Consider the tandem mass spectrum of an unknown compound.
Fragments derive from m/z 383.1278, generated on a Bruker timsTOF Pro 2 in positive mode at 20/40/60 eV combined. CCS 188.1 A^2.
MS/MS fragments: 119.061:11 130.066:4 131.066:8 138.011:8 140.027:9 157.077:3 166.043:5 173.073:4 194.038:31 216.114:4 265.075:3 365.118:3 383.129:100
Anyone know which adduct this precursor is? [M+H]+
Report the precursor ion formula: C20H20ClN4O2+
Write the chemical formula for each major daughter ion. 194.038 C10H9ClNO+, 166.043 C9H9ClN+, 140.027 C7H7ClN+, 138.011 C7H5ClN+, 130.066 C9H8N+
Identify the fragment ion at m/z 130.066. C9H8N+
Anyone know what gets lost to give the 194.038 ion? C10H11N3O
Which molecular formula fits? C20H19ClN4O2
What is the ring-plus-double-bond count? 13
Report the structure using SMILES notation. O=C(CCn1cnc2ccccc21)NC1CCN(c2ccc(Cl)cc2)C1=O
